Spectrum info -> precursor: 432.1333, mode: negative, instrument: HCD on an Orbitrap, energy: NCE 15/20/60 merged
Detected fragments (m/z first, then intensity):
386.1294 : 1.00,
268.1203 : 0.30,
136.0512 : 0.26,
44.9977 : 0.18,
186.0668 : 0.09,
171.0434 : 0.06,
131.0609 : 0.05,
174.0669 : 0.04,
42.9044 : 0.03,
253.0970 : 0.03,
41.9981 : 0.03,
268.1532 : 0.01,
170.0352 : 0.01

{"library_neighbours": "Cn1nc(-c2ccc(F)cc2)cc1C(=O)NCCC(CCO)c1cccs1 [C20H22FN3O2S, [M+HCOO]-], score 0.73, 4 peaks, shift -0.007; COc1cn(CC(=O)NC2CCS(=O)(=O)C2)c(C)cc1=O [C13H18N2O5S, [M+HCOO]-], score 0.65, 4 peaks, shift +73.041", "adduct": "[M+HCOO]-", "formula": "C18H21N5O3S", "fragments": "386.1294 C18H20N5O3S-, 268.1203 C14H14N5O-, 136.0512 C6H6N3O-", "neutral_losses": "CH2O2 (formic acid from the adduct) to 386.1294", "diagnostic_ions": "41.9981 = cyanate", "smiles": "Cc1nn(C2CCS(=O)(=O)C2)c(C)c1NC(=O)c1ccc2c(c1)ncn2C"}
